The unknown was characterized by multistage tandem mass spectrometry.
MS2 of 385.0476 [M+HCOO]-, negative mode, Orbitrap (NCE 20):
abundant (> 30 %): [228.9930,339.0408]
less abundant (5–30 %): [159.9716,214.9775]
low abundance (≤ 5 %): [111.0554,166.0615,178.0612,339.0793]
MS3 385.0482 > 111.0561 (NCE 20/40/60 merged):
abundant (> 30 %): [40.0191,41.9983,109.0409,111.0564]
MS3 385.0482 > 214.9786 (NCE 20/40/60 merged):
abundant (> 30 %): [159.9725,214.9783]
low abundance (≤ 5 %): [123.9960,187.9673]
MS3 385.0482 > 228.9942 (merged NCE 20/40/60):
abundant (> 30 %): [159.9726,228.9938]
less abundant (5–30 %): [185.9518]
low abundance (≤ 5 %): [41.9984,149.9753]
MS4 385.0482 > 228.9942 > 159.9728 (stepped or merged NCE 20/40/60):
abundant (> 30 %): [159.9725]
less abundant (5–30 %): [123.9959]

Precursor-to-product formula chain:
C15H15Cl2N4O4- -(C10H8Cl2N2O3)-> C5H7N2O-
C15H15Cl2N4O4- -(C7H10N2O3)-> C8H5Cl2N2O-
C15H15Cl2N4O4- -(C6H8N2O3)-> C9H7Cl2N2O- -(C3H3NO)-> C6H4Cl2N-
Q: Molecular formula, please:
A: C14H14Cl2N4O2
Q: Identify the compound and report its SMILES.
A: Cc1noc(C2CN(CC(=O)Nc3ccc(Cl)c(Cl)c3)C2)n1
